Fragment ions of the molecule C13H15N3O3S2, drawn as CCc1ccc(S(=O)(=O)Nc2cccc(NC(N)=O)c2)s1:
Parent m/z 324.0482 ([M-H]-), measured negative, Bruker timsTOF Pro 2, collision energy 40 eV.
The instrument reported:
mz,intensity,formula
307.022,3,C13H11N2O3S2-
281.043,50,C12H13N2O2S2-
266.018,3,C11H10N2O2S2-
190.000,100,C6H8NO2S2-
176.054,7,
174.990,11,C6H7O2S2-
150.038,12,
111.028,34,C6H7S-
107.062,3,C6H7N2-
106.054,3,C6H6N2-
77.966,6,NO2S-
